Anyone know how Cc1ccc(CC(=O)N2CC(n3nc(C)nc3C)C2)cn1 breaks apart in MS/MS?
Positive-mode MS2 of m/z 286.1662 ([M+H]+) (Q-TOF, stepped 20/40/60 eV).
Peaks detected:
# Peak m/z	I	label
77.040	9	C6H5+
79.055	9
92.050	3	C6H6N+
98.072	27	C4H8N3+
106.066	42	C7H8N+
107.073	37	C7H9N+
124.088	4	C6H10N3+
134.061	100	C8H8NO+
153.114	15	C7H13N4+
154.098	6
163.087	8	C9H11N2O+
179.094	2	C8H11N4O+
189.103	3	C11H13N2O+
286.167	97	C15H20N5O+
